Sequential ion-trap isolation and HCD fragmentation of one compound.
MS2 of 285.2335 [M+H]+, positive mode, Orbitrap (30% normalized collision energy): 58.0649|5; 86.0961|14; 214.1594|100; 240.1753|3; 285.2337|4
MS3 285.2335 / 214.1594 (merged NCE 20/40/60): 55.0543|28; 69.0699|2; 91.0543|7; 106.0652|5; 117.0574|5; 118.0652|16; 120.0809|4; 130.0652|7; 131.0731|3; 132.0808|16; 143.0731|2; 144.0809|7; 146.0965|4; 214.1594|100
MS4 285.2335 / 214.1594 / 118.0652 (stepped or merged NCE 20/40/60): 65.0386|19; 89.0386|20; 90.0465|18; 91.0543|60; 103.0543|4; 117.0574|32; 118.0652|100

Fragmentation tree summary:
C19H29N2+, minus C4H9N gives C15H20N+
Question: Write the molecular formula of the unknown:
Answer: C19H28N2
Question: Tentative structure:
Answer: CN(C)CCCn1c2c(c3ccccc31)CCCCCC2
Question: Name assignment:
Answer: Iprindole
